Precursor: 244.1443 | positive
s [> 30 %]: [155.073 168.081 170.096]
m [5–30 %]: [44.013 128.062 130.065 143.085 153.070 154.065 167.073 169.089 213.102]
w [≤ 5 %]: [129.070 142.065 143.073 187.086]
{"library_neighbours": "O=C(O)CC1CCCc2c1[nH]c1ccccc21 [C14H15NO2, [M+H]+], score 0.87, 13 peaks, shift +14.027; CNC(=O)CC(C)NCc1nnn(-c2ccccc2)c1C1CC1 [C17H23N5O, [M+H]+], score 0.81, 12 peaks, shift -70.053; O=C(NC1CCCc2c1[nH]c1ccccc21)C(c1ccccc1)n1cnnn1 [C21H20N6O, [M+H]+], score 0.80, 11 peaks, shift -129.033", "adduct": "[M+H]+", "neutral_mass": "243.1372", "candidate_formulas": "C14H17N3O (-0.6 ppm), C6H19ClFN7 (-1.8 ppm), C9H17F4N3 (+4.8 ppm)", "formula": "C14H17N3O", "fragments": "170.096 C12H12N+, 168.081 C12H10N+, 155.073 C11H9N+", "diagnostic_ions": "130.065 = indolylmethyl (quinolinium)", "smiles": "CNC1CCc2[nH]c3ccc(C(N)=O)cc3c2C1", "name": "Frovatriptan", "instrument": "Orbitrap ID-X", "collision_energy": "60% (normalized)"}
